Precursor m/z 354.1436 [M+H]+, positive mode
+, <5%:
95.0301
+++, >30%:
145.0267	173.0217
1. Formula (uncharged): C17H18F3N3O2
2. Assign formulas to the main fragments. 173.0217 C8H4F3O+, 145.0267 C7H4F3+
3. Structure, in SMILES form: Cc1cc(CN2CCN(C(=O)c3ccccc3C(F)(F)F)CC2)on1
4. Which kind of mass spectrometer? Bruker timsTOF Pro 2
5. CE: 60 eV
6. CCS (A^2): 180.9
